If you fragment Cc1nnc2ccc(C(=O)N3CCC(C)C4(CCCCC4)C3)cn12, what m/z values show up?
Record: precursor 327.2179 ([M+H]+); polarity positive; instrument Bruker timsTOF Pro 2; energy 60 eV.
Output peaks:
|mass|relative abundance|Annotation|
|---|---|---|
|79.0555|33|C6H7+|
|80.0507|47|C5H6N+|
|81.0708|71|C6H9+|
|92.0374|30||
|93.0457|220||
|95.0864|60|C7H11+|
|105.0456|35||
|107.0611|139||
|110.0723|474||
|121.0400|75||
|124.1126|46|C8H14N+|
|132.0571|123|C7H6N3+|
|133.0635|66|C9H9O+|
|134.0721|1000|C7H8N3+|
|162.0667|630|C8H8N3O+|
|166.1594|85|C11H20N+|
